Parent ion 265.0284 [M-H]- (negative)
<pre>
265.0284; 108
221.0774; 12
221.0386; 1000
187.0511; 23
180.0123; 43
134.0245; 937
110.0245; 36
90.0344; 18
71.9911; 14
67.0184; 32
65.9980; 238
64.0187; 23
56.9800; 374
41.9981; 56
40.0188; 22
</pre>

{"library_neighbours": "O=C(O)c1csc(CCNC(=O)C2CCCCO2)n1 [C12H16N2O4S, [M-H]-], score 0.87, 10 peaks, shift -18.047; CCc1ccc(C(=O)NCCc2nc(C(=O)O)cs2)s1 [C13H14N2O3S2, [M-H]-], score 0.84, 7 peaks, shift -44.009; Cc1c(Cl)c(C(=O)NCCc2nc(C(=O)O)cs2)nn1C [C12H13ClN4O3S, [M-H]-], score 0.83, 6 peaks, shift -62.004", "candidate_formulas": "C9H12FO6P (+0.5 ppm), C14H7ClN4 (-0.9 ppm), C11H10N2O4S (-1.7 ppm), C8H8F2N2O6 (+2.4 ppm), C6H10F4N2O3S (+3.2 ppm); 24 CHNOPSFCl formulas within 5 ppm", "formula": "C11H10N2O4S", "smiles": "O=C(O)c1csc(CCNC(=O)c2ccco2)n1", "name": "2-{2-[(furan-2-yl)formamido]ethyl}-1,3-thiazole-4-carboxylic acid", "instrument": "Orbitrap ID-X", "collision_energy": "merged NCE 15/20/60"}
